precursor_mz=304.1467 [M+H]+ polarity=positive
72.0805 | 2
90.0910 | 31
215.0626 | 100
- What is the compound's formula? C18H22ClNO
- Which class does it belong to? Benzene and substituted derivatives / Diphenylmethanes
- Functional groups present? tertiary amine; benzene ring; aryl chloride
- What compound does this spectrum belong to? Chlorphenoxamine
- Which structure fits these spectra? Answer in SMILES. C(CN(C)C)OC(C)(c1ccccc1)c1ccc(Cl)cc1
- MS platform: Orbitrap ID-X
- Collision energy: NCE 15%
